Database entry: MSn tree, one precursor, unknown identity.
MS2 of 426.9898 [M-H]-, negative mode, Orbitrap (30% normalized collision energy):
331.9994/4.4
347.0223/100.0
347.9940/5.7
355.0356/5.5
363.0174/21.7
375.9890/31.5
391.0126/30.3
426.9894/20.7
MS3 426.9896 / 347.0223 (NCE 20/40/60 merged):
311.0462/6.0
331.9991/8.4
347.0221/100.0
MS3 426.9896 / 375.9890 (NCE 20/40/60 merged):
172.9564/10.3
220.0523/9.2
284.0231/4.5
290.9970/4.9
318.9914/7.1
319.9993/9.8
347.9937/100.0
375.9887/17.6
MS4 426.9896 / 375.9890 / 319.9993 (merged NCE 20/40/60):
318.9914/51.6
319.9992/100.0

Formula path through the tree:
C19H14Cl3O5-, minus CHClO2 gives C18H13Cl2O3-
C19H14Cl3O5-, minus CH4Cl gives C18H10Cl2O5-, minus C2O2 gives C16H10Cl2O3-
formula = C19H15Cl3O5
np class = Polyketides; Aromatic polyketides
smiles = CC=C(C)c1c(Cl)c(O)c(C)c2c1Oc1c(Cl)c(O)c(Cl)c(C)c1C(=O)O2
name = Ustin
main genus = Aspergillus
